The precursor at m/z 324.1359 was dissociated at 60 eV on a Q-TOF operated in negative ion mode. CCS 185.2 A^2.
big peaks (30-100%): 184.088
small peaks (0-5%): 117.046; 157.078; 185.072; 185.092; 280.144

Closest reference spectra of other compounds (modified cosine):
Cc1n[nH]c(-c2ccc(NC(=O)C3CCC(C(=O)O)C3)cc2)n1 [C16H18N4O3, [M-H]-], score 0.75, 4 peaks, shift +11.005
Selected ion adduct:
[M-H]-
Neutral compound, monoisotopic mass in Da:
325.1426
From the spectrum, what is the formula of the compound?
C18H19N3O3
Precursor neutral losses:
CO2 (carbon dioxide) to 280.144
Translate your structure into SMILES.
Cc1nccc(-c2cccc(NC(=O)C3CCC(C(=O)O)C3)c2)n1
